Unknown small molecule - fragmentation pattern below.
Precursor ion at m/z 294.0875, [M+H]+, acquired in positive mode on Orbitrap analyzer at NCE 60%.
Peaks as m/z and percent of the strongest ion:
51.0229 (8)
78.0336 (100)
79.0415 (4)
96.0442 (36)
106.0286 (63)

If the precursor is [M+H]+, then M = 294.0875 - 1.0073 = 293.0802 Da.
Tolerance 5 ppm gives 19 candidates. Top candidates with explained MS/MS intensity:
C16H11N3O3 +0.6 ppm, 100%
C9H11N9OS -1.7 ppm, 100%
C8H15N5O5S +2.8 ppm, 100%
C13H12FN3O4 -3.3 ppm, 100%
C11H12ClN7O +3.5 ppm, 100%
Coverage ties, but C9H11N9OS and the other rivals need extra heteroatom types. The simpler C16H11N3O3 is right (+0.6 ppm; RDBE 13).
Product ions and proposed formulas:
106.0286 C6H4NO+, loss of C10H8N2O2
79.0415 C5H5N+, loss of C11H7N2O3
78.0336 C5H4N+, loss of C11H8N2O3
Conclusion: STAT5 Inhibitor, C16H11N3O3, O=C(NN=Cc1coc2ccccc2c1=O)c1cccnc1.
